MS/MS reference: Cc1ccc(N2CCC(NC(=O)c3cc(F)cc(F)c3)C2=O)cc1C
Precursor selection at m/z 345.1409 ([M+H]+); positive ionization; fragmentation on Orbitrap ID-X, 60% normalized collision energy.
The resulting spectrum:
132.081 36
134.096 71
141.014 100
141.026 21
145.088 30
146.060 65
160.112 39
188.107 52
